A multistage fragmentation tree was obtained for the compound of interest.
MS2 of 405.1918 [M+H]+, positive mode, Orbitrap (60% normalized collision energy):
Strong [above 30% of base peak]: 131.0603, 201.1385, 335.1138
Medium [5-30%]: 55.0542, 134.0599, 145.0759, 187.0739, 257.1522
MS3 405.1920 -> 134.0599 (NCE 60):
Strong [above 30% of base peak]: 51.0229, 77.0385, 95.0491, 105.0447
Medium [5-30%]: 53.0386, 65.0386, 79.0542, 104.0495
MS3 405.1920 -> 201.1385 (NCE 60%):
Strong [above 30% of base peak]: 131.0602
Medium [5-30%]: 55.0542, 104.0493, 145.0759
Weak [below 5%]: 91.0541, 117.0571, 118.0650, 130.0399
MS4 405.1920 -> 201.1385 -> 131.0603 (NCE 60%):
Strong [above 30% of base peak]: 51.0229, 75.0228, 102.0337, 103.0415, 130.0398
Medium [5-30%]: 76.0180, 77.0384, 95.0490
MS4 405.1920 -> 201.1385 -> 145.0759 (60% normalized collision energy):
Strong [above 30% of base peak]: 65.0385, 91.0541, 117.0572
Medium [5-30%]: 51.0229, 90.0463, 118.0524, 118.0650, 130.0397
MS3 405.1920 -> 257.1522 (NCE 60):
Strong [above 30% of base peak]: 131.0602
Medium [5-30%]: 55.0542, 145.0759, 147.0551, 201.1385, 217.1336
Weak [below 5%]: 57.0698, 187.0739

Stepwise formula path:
C23H25N4O3+ -(C15H17N3O2)-> C8H8NO+
C23H25N4O3+ -(C8H6NO2)-> C15H19N3O+
What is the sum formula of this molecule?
C23H24N4O3
Structure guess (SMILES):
CC1CCN(c2ccc(-c3noc(CN4C(=O)COc5ccccc54)n3)cc2)CC1
Known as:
4-({3-[4-(4-METHYLPIPERIDIN-1-YL)PHENYL]-1,2,4-OXADIAZOL-5-YL}METHYL)-3,4-DIHYDRO-2H-1,4-BENZOXAZIN-3-ONE
